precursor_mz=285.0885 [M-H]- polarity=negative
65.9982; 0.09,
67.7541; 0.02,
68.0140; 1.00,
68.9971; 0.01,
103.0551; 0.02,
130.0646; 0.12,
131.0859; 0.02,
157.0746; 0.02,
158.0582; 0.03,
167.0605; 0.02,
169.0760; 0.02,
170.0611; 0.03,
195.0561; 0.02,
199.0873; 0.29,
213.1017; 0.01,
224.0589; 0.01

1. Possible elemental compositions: C15H14N2O4 (+1.5 ppm), C12H18ClF3O2 (+3.6 ppm), C16H15FN2S (+6.2 ppm); 40 CHNOPSFCl formulas within 10 ppm
2. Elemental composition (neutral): C15H14N2O4
3. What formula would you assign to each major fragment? 199.0873 C12H11N2O-, 130.0646 C9H8N-, 68.0140 C3H2NO-, 65.9982 C3NO-
4. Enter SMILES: O=C(O)c1ccc2c(c1)CN(C(=O)Cc1ccon1)CC2
5. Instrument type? Bruker timsTOF Pro 2
6. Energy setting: 40 eV
7. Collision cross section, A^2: 172.2
